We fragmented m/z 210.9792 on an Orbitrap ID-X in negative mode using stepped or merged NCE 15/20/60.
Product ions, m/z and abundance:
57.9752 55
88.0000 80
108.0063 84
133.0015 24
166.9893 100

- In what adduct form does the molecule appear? [M-H]-
- Monoisotopic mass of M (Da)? 211.9867
- Parent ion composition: C5H2F3N2O2S-
- Which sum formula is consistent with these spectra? C5H3F3N2O2S
- Report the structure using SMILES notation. Nc1nc(C(=O)O)c(C(F)(F)F)s1
